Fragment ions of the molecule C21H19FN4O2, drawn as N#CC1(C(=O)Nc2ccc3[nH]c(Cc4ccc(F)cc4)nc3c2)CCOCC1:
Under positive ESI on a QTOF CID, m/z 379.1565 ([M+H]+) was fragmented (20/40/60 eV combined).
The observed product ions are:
Product m/z, rel_int
109.0451, 79
118.0529, 63
145.0637, 159
172.0508, 137
240.0934, 34
241.1011, 382
268.0882, 202
283.1194, 33
379.1572, 999
CCS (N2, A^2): 204.6
